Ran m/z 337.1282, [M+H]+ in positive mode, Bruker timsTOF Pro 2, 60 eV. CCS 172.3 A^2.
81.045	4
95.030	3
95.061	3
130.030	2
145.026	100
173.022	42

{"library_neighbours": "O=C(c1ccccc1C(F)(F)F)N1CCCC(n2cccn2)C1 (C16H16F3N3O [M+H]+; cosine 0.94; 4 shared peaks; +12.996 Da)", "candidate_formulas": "C10H20N6O5S (-2.0 ppm), C11H21FN6OS2 (+2.1 ppm), C16H15F3N4O (+3.4 ppm), C14H20N6S2 (+5.5 ppm); 68 CHNOPSFCl formulas within 10 ppm", "formula": "C16H15F3N4O", "smiles": "c1cccc(C(F)(F)F)c1C(=O)N1CCN(c2cnccn2)CC1", "name": "2-{4-[2-(trifluoromethyl)benzoyl]piperazin-1-yl}pyrazine"}
